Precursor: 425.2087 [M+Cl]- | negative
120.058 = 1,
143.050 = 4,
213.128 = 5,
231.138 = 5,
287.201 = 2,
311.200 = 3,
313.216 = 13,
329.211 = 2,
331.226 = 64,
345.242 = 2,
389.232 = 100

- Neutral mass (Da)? 390.2406
- Which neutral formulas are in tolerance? C18H34F4O4 (-0.1 ppm), C17H35N4O4P (-0.8 ppm), C17H27FN10 (-2.9 ppm), C23H34O5 (-3.4 ppm); 19 CHNOPSFCl formulas within 5 ppm
- Molecular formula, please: C23H34O5
- Which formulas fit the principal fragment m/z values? 389.232 C23H33O5-; 331.226 C21H31O3-; 313.216 C21H29O2-
- What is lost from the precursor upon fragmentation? ClH (hydrogen chloride) to 389.232
- Assigned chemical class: Benzenoids > Benzene and substituted derivatives > Phenoxyacetic acid derivatives
- Canonical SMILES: CCCCCC(O)CCC1C(O)CC2Cc3c(cccc3OCC(=O)O)CC21
- Compound: Treprostinil
- MS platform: Orbitrap ID-X, MSn scans merged into one pseudo-MS2
- Collision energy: stepped or merged NCE 15/20/40/60
